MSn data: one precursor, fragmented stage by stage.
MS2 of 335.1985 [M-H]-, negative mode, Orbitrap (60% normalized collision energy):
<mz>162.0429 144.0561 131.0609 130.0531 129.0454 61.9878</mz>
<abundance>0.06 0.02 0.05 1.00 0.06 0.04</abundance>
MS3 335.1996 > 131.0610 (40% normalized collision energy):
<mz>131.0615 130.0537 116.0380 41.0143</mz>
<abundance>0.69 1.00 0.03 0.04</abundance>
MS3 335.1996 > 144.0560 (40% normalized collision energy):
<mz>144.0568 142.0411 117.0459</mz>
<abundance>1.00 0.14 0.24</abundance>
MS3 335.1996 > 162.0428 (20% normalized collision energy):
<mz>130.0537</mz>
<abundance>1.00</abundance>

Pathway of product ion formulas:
C19H23N6- -(C11H16N4)-> C8H7N2-
C19H23N6- -(C11H17N3)-> C8H6N3-
So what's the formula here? C19H24N6. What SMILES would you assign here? CCc1cc(N2CCC(NCc3ccc4nc[nH]c4c3)CC2)ncn1.
